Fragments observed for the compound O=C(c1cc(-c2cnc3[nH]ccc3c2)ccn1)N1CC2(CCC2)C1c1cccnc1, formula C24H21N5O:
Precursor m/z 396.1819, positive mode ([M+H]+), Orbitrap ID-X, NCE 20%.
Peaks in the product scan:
BEGIN PEAKS
251.093/100 [C14H11N4O+]
158.096/65 [C11H12N+]
239.093/24 [C13H11N4O+]
146.096/18 [C10H12N+]
212.082/9 [C12H10N3O+]
396.182/8 [C24H22N5O+]
130.065/5 [C9H8N+]
END PEAKS
